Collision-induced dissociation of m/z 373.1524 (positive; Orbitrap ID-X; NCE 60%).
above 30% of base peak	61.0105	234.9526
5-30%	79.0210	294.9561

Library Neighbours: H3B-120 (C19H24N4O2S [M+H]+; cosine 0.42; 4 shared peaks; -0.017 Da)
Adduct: [M+Na]+
Candidate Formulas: C21H22N2O3 (+0.4 ppm), C14H27F4O3P (-0.6 ppm), C16H23ClN6O (+2.8 ppm); 29 CHNOPSFCl formulas within 5 ppm
Formula: C21H22N2O3
Precursor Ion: C21H22N2NaO3+
